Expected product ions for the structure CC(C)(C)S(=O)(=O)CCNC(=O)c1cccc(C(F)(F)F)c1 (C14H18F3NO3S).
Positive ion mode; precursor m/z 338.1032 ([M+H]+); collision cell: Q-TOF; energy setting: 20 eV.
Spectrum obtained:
strong (>30%): 264.031 282.041
medium (5-30%): 92.017 173.022 202.048
weak (<5%): 338.104
Collision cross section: 175.2
